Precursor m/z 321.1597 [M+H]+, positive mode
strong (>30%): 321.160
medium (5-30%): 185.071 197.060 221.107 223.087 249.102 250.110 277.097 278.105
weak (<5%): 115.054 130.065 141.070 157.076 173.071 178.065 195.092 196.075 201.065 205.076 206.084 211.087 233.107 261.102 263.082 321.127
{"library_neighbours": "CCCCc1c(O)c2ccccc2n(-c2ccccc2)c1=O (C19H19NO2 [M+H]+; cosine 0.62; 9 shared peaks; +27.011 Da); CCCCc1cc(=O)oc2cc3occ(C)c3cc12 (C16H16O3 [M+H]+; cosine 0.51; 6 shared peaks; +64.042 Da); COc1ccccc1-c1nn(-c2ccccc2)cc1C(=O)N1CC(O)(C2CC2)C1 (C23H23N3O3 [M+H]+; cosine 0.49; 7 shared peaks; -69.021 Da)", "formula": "C20H20N2O2", "groups": "benzene ring; pyridine", "smiles": "CCCCc1c(O)cc(-c2ccncc2)n(-c2ccccc2)c1=O", "instrument": "Orbitrap ID-X, MSn scans merged into one pseudo-MS2", "collision_energy": "merged NCE 15/20/40/60"}
